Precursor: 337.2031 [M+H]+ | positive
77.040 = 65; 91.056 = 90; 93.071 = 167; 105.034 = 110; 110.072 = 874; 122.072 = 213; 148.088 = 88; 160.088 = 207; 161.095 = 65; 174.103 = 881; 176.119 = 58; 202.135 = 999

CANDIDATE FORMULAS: C17H25FN4O2 (-1.0 ppm), C20H24N4O (+2.4 ppm), C19H29ClN2O (-3.0 ppm); 25 CHNOPSFCl formulas within 10 ppm
FORMULA: C20H24N4O
PRECURSOR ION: C20H25N4O+
FRAGMENTS: 202.135 C12H16N3+; 174.103 C10H12N3+; 160.088 C9H10N3+; 122.072 C6H8N3+; 110.072 C5H8N3+; 105.034 C7H5O+; 93.071 C7H9+; 91.056 C7H7+
RDBE: 11
NAME: N-methyl-N-[8-(4-methylpyrimidin-2-yl)-8-azabicyclo[3.2.1]octan-3-yl]benzamide
SMILES: Cc1ccnc(N2C3CCC2CC(N(C)C(=O)c2ccccc2)C3)n1
INSTRUMENT: Bruker timsTOF Pro 2
COLLISION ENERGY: 40 eV
CCS: 185.5
